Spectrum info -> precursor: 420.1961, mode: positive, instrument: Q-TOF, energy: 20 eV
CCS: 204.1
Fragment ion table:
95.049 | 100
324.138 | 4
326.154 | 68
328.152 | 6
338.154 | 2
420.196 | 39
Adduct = [M+H]+
Neutral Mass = 419.1879
Formula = C21H29N3O4S
Groups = amide, tertiary amine, sulfonamide, benzene ring, furan
Smiles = CC(=O)N1c2ccc(S(=O)(=O)N(CCN(C)C)Cc3ccc(C)o3)cc2CC1C
